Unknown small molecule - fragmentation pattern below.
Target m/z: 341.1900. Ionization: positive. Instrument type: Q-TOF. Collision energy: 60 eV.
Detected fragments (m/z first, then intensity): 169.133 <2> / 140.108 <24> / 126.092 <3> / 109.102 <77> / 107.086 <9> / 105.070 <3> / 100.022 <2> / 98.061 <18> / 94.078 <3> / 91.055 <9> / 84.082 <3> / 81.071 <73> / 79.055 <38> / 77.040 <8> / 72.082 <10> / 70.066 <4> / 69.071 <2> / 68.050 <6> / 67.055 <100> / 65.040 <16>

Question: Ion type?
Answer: [M+H]+
Question: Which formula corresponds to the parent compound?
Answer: C17H28N2O3S
Question: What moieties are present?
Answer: amide, sulfonamide, pyrrolidine
Question: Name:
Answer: 1-({bicyclo[2.2.1]heptan-1-yl}methanesulfonyl)-3-(pyrrolidine-1-carbonyl)pyrrolidine
Question: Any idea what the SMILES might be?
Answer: O=C(C1CCN(S(=O)(=O)CC23CCC(CC2)C3)C1)N1CCCC1
